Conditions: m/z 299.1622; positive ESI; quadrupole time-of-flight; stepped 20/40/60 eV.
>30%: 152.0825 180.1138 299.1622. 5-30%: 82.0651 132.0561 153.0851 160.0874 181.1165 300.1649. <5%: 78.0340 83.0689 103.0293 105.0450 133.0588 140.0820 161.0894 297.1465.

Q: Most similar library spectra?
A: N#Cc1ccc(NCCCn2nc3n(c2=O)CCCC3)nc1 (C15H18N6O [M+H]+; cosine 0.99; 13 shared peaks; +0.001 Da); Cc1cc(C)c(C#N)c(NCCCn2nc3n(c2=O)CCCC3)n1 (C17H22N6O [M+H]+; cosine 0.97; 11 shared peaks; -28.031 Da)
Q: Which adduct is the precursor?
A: [M+H]+
Q: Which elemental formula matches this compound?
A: C15H18N6O
Q: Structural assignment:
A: N#Cc1cccnc1NCCCn1nc2n(c1=O)CCCC2
